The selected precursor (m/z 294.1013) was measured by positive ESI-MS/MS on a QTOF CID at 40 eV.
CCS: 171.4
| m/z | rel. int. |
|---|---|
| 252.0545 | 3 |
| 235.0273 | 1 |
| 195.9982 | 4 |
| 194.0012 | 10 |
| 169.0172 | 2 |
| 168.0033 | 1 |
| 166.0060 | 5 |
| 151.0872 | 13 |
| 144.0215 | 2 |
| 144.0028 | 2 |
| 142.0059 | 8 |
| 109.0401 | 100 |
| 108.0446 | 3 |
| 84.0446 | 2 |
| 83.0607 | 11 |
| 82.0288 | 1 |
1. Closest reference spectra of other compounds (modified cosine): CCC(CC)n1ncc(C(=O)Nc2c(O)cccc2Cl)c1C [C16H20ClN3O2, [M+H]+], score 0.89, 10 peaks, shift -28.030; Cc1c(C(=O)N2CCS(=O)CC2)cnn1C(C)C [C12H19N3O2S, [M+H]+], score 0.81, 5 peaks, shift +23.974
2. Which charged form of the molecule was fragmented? [M+H]+
3. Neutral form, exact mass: 293.0931
4. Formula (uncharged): C14H16ClN3O2
5. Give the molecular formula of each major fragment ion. 252.0545 C11H11ClN3O2+; 151.0872 C8H11N2O+; 142.0059 C6H5ClNO+; 109.0401 C5H5N2O+; 83.0607 C4H7N2+
6. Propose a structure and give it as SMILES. Cc1c(C(=O)Nc2ccc(O)c(Cl)c2)cnn1C(C)C
